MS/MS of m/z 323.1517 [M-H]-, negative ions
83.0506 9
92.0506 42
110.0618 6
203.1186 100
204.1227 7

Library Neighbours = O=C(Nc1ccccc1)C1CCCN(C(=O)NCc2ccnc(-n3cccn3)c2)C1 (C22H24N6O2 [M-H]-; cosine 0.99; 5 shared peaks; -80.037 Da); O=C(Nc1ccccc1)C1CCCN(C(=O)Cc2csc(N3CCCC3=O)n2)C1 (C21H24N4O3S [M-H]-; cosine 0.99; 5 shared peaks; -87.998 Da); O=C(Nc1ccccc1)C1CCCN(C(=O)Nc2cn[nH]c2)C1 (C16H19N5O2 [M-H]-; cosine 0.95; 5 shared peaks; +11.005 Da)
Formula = C18H20N4O2
Name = N3-phenyl-N1-(pyridin-4-yl)piperidine-1,3-dicarboxamide
Smiles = O=C(Nc1ccccc1)C1CCCN(C(=O)Nc2ccncc2)C1
Instrument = Bruker timsTOF Pro 2
Collision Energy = 40 eV
Ccs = 176.5
